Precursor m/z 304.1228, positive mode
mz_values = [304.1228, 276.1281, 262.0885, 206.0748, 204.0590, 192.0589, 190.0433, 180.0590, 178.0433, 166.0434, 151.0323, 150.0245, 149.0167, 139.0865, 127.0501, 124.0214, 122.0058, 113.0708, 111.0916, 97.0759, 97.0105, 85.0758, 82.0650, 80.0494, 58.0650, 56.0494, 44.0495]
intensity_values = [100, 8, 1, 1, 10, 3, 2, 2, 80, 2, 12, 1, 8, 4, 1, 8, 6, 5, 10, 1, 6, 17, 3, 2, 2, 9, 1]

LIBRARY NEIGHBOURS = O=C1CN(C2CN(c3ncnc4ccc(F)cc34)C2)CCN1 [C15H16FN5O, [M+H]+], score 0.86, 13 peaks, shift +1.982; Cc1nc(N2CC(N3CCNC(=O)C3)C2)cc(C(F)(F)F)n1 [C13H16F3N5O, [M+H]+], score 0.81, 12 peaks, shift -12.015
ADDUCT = [M+H]+
CANDIDATE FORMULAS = C14H17N5OS (+0.5 ppm), C10H20ClF2N3O3 (-2.0 ppm), C11H18FN5O2S (-3.3 ppm); 20 CHNOPSFCl formulas within 5 ppm
FORMULA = C14H17N5OS
PRECURSOR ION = C14H18N5OS+
INSTRUMENT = Orbitrap ID-X, MSn scans merged into one pseudo-MS2
COLLISION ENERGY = merged NCE 20/40/45/60
